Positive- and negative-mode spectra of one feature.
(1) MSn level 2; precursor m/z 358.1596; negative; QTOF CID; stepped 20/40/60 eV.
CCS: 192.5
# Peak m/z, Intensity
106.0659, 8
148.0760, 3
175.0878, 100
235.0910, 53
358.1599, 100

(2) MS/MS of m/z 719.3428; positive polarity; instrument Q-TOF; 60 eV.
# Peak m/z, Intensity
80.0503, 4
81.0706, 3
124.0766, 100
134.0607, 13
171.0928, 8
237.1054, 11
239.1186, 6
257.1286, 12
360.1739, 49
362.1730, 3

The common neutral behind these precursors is 359.1669 from 358.1596 as [M-H]-; 359.1678 from 719.3428 as [2M+H]+.
Formula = C19H25N3O2S
Fragments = from the [2M+H]+ precursor, 360.1739 C19H26N3O2S+; 257.1286 C15H17N2O2+; 237.1054 C12H17N2OS+; 134.0607 C8H8NO+; 124.0766 C7H10NO+
Smiles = Cc1c(NC(=O)C2CC3CCC2N3)cccc1C(=O)N1CCSCC1
